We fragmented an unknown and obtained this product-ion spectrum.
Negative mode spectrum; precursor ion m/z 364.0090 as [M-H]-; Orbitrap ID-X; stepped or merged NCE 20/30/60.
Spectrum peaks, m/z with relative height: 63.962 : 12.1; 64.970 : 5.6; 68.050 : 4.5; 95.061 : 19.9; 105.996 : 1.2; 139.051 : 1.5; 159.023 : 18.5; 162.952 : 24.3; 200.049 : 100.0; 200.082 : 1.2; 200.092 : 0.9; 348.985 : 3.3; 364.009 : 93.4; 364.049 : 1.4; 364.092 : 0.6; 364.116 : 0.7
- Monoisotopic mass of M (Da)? 365.0168
- Precursor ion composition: C13H13Cl2FN3O2S-
- Exercise: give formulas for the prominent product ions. 348.985 C12H10Cl2FN3O2S-, 200.049 C7H10N3O2S-, 162.952 C6H2Cl2F-, 159.023 C5H7N2O2S-, 95.061 C5H7N2-, 64.970 HO2S-, 63.962 O2S-
- Any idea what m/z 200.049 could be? C7H10N3O2S-
- Which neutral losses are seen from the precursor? CH3 (a methyl radical) to 348.985
- Best-fit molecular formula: C13H14Cl2FN3O2S
- What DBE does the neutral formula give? 7
- Groups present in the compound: sulfonamide; benzene ring; pyrazole; aryl fluoride; aryl chloride
- Name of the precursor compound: N-[1-(2,4-dichloro-5-fluorophenyl)ethyl]-1,4-dimethyl-1H-pyrazole-5-sulfonamide
- Connectivity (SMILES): Cc1cnn(C)c1S(=O)(=O)NC(C)c1cc(F)c(Cl)cc1Cl
